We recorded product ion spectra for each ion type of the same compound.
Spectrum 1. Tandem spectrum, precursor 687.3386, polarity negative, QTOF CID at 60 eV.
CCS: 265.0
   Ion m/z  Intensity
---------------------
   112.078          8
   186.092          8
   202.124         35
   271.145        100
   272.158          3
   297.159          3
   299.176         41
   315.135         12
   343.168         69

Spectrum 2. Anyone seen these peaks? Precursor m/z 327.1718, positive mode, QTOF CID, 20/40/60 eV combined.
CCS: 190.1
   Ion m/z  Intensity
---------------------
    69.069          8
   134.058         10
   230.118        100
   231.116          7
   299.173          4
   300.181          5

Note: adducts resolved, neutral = 344.1729 from 687.3386 as [2M-H]-; 344.1751 from 327.1718 as [M+H-H2O]+.
Q: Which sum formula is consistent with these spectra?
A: C19H24N2O4
Q: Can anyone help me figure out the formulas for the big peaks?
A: from the [M+H-H2O]+ precursor, 299.173 C18H23N2O2+, 230.118 C14H16NO2+, 134.058 C8H8NO+, 69.069 C5H9+
Q: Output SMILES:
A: C1CCC(C(=O)NCc2ccc(C(=O)NC3(C(=O)O)CCC3)cc2)C1
